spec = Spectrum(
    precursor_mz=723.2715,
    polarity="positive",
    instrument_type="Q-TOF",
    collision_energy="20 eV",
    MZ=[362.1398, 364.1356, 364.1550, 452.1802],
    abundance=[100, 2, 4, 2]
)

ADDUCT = [2M+H]+
FORMULA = C22H19NO4
PRECURSOR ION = C44H39N2O8+
